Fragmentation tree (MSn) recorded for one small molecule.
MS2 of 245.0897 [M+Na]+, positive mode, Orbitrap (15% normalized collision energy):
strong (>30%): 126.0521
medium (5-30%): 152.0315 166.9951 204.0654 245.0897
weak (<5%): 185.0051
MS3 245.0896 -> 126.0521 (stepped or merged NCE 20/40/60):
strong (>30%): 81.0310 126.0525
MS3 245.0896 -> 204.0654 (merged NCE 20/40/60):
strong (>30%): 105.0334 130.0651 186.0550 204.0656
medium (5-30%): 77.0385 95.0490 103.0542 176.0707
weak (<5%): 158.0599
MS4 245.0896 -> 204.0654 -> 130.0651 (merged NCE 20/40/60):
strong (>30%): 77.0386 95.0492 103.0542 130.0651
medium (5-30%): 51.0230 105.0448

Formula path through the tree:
C11H14N2NaO3+ -(C7H5NO)-> C4H9NNaO2+
C11H14N2NaO3+ -(H4NNa)-> C11H10NO3+
{"formula": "C11H14N2O3", "smiles": "CC(C)(NC(=O)Nc1ccccc1)C(=O)O"}
